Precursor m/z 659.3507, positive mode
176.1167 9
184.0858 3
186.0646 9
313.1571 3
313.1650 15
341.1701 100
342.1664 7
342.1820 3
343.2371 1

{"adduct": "[2M+Na]+", "formula": "C15H22N6O2", "fragments": "341.1701 C15H22N6NaO2+; 186.0646 C8H9N3NaO+", "smiles": "CC1(C)COC(C)CN1C(=O)c1nnn(-c2ccn(C)n2)c1C", "instrument": "Bruker timsTOF Pro 2", "collision_energy": "60 eV", "ccs": "269.0"}
